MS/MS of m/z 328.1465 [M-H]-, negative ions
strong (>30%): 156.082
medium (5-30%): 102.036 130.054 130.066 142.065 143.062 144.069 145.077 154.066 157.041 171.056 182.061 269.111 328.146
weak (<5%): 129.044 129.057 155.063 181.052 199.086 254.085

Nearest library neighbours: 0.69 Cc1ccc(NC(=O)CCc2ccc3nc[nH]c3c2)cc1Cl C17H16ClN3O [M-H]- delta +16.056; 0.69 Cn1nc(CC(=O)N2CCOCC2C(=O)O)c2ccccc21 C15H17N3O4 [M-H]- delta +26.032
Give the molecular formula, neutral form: C21H19N3O
Top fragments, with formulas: 171.056 C10H7N2O-; 157.041 C9H5N2O-; 156.082 C11H10N-; 145.077 C9H9N2-; 143.062 C9H7N2-
Please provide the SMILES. Cc1[nH]c2ccccc2c1NC(=O)CCc1ccc2ccccc2n1
Common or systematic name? N-(2-methyl-1H-indol-3-yl)-3-(quinolin-2-yl)propanamide
Instrument: Bruker timsTOF Pro 2
CE: 40 eV
CCS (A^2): 181.9
